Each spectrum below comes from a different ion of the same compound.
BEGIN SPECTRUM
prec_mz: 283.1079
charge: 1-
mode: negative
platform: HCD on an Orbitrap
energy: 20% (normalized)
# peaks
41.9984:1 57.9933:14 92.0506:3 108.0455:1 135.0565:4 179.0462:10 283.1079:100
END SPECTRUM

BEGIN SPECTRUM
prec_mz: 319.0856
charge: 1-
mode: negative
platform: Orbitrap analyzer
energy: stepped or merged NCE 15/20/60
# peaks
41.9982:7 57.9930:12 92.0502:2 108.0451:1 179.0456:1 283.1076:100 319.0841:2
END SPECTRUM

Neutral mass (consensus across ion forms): 284.1152 from 283.1079 as [M-H]-, 284.1162 from 319.0856 as [M+Cl]-
Top-ranked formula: C16H16N2O3. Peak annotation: from the [M+Cl]- precursor, 283.1076 C16H15N2O3-; 57.9930 CNO2-; 41.9982 CNO-. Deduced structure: O=C(NO)c1cccc(C(=O)NCCc2ccccc2)c1.
